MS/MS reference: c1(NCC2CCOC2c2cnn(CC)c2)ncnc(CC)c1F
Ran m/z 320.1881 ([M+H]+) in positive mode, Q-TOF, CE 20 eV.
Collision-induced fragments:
(167.1183, 1.00) C9H15N2O+ | (154.0779, 0.58) C7H9FN3+ | (179.0343, 0.52) | (179.1184, 0.38) C10H15N2O+ | (320.1887, 0.22) C16H23FN5O+ | (224.1193, 0.05) C11H15FN3O+ | (142.0779, 0.04) C6H9FN3+
CCS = 175.2
